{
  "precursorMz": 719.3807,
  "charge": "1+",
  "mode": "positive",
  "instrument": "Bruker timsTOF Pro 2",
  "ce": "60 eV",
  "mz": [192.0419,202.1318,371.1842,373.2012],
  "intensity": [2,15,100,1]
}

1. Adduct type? [2M+Na]+
2. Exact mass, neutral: 348.1950
3. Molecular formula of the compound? C21H24N4O
4. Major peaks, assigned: 371.1842 C21H24N4NaO+; 202.1318 C10H17N3Na+
5. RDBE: 12
6. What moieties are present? amide, benzene ring, pyridine, piperidine, pyrazole
7. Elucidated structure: Cc1cnn(CC2CCCCN2C(=O)Cc2cccc3cccnc23)c1
